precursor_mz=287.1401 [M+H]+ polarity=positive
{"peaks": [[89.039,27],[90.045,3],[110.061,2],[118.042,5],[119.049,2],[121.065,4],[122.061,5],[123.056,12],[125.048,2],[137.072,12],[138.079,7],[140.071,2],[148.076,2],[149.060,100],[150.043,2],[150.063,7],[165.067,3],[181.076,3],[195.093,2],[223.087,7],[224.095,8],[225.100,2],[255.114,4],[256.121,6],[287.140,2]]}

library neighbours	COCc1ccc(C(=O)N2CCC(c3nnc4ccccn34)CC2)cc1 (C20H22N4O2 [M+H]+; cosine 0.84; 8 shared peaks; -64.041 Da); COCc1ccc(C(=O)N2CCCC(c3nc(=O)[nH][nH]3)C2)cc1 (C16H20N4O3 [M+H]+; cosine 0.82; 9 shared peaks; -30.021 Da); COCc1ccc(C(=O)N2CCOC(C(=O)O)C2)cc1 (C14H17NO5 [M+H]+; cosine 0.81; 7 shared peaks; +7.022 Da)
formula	C16H18N2O3
fragments	149.060 C9H9O2+, 123.056 C6H7N2O+, 89.039 C7H5+
rdbe	9
smiles	COCc1ccc(C(=O)Nc2ccc(OC)nc2C)cc1
instrument	Bruker timsTOF Pro 2
collision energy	40 eV
